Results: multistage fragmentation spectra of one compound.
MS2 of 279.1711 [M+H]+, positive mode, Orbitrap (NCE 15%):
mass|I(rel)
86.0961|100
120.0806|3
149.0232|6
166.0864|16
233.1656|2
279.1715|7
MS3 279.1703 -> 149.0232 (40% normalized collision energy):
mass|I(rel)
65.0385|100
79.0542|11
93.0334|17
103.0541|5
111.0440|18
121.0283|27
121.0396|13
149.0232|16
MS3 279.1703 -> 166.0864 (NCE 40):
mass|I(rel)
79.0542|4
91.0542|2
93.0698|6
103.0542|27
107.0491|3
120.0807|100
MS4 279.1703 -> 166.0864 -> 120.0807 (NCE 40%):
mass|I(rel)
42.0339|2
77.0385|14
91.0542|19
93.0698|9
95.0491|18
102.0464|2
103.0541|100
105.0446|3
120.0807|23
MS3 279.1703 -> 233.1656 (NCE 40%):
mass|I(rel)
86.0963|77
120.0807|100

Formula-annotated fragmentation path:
C15H23N2O3+ -(C6H11NO)-> C9H12NO2+ -(CH2O2)-> C8H10N+
C15H23N2O3+ -(CH2O2)-> C14H21N2O+
Q: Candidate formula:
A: C15H22N2O3
Q: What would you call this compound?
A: H-leu-phe-oh
Q: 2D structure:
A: CC(C)CC(N)C(=O)NC(Cc1ccccc1)C(=O)O
